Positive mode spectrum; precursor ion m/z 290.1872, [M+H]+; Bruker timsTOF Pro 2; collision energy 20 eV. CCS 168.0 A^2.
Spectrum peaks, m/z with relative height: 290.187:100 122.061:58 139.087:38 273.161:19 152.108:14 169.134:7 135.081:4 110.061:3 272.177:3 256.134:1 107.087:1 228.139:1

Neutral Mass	289.1790
Precursor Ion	C16H24N3O2+
Fragments	273.161 C16H21N2O2+, 169.134 C9H17N2O+, 152.108 C9H14NO+, 139.087 C7H11N2O+, 135.081 C9H11O+, 122.061 C7H8NO+, 110.061 C6H8NO+
Neutral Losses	H3N (ammonia) to 273.161
Formula	C16H23N3O2
Rdbe	7
Groups	amide; primary amine; pyridine
Smiles	Cc1c[nH]c(=O)c(CNC(=O)C2CC23CCC(N)CC3)c1
